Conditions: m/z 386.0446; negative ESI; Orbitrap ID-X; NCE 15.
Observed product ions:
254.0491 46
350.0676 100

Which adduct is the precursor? [M+Cl]-
Formulas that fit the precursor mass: C14H16F3NO4S (0.0 ppm), C11H23ClFNO4S2 (+3.1 ppm), C8H20F2N5O2PS2 (-3.5 ppm), C15H12F3N5S (-3.9 ppm), C11H24Cl2NO5P (-4.9 ppm); 51 CHNOPSFCl formulas within 5 ppm
What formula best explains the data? C14H16F3NO4S
Calculated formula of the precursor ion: C14H16ClF3NO4S-
Can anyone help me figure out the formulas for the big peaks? 350.0676 C14H15F3NO4S-, 254.0491 C11H12NO4S-
In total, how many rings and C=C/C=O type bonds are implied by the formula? 6
Inferred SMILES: COC(CNS(=O)(=O)CCC(F)(F)F)c1cc2ccccc2o1
